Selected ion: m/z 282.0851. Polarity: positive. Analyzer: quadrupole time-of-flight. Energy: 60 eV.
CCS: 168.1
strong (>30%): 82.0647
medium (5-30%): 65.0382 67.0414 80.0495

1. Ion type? [M+H]+
2. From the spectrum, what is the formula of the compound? C13H10F3N3O
3. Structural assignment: Fc1cc(-c2noc(C3NCC4CC43)n2)cc(F)c1F
